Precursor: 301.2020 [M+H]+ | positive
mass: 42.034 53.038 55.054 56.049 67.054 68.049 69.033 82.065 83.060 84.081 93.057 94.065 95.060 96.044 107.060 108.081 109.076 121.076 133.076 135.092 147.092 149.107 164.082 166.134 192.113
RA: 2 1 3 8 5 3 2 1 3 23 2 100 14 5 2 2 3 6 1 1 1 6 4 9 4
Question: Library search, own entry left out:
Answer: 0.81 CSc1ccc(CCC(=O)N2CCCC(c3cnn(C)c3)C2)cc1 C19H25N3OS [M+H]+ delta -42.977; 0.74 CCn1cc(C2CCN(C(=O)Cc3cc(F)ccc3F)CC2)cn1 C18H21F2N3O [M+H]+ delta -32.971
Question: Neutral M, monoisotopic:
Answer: 300.1950
Question: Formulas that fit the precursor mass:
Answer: C17H24N4O (-1.0 ppm), C9H26ClFN8 (-1.9 ppm), C12H24F4N4 (+3.4 ppm); 7 CHNOPSFCl formulas within 5 ppm
Question: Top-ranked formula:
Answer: C17H24N4O
Question: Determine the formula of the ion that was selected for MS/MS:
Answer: C17H25N4O+
Question: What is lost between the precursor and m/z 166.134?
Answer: C8H9NO
Question: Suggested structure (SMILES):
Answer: CC(CC(=O)N1CCC(c2ccnn2C)CC1)n1cccc1
Question: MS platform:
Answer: Orbitrap ID-X
Question: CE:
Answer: NCE 60%
